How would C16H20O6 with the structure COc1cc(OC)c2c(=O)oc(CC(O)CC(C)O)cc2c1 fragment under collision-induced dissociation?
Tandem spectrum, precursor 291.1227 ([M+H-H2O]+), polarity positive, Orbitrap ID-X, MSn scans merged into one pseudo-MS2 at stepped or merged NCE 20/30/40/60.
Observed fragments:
77.039:90, 90.046:110, 91.054:171, 105.034:116, 119.049:259, 133.028:123, 148.052:242, 149.060:710, 163.075:362, 177.055:113, 191.070:1000, 193.050:85, 205.050:358, 221.081:402, 233.081:408, 245.117:151, 249.075:85, 273.113:602, 291.123:563
